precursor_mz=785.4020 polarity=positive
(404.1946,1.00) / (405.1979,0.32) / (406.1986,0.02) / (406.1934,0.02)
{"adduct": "[2M+Na]+", "formula": "C22H27N3O3", "fragments": "404.1946 C22H27N3NaO3+", "instrument": "Bruker timsTOF Pro 2", "collision_energy": "20/40/60 eV combined"}
